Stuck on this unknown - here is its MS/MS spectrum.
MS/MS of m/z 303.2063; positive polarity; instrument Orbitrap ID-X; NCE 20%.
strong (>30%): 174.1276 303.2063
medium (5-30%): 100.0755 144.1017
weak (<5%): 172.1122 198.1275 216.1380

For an [M+H]+ ion, the uncharged species has mass 303.2063 - 1.0073 = 302.1990 Da.
6 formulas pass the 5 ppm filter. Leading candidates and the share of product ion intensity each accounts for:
C8H24F2N8O2 0.0 ppm, 4%
C18H26N2O2 -1.3 ppm, 100%
C11H23FN8O +3.8 ppm, 79%
Unlike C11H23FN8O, C18H26N2O2 can explain m/z 144.1017, namely as C7H14NO2+.
Fragment-based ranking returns C18H26N2O2; error = -1.3 ppm, RDBE = 7.
Interpreting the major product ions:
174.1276 C12H16N+, loss of C6H11NO2
172.1122 C12H14N+, loss of C6H13NO2
144.1017 C7H14NO2+, loss of C11H13N
100.0755 C5H10NO+, loss of C13H17NO; methylene-morpholinium
Fragmentation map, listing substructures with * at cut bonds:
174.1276 *Cn1c(C)c(C)c2cc(C)ccc21
172.1122 *Cn1c(C)c(C)c2cc(C)ccc21
144.1017 *CC(O)CN1CCOCC1
100.0755 *CN1CCOCC1
Compound: Cc1ccc2c(c1)c(C)c(C)n2CC(O)CN1CCOCC1; Formula: C18H26N2O2
Stereoisomers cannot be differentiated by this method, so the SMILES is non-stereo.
